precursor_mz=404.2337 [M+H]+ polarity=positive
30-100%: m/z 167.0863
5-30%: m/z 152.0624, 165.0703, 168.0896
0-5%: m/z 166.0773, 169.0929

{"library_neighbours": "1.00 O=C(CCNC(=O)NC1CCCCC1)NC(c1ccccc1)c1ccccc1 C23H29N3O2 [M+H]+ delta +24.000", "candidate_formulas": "C25H29N3O2 (+1.1 ppm), C17H34ClN7S (-5.1 ppm), C18H34FN5S2 (+6.1 ppm), C30H29N (-8.9 ppm); 65 CHNOPSFCl formulas within 10 ppm", "formula": "C25H29N3O2", "smiles": "CC(NC(=O)CN1CCN(C(c2ccccc2)c2ccccc2)CC1)c1ccco1", "instrument": "Bruker timsTOF Pro 2", "collision_energy": "40 eV", "ccs": "199.0"}
